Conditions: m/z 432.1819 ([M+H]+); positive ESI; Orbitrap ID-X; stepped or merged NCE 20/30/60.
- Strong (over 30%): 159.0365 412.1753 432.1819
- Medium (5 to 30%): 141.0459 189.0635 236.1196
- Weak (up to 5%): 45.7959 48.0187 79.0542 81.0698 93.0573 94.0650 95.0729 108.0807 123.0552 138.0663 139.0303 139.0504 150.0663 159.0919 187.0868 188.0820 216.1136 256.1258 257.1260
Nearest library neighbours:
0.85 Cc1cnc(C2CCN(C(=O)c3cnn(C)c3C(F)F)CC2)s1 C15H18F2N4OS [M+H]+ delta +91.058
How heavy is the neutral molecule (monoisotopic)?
431.1745
Which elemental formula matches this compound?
C19H22F5N5O
Annotated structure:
CN(CC1CCN(C(=O)c2cn(C)nc2C(F)F)CC1)c1cc(C(F)(F)F)ccn1
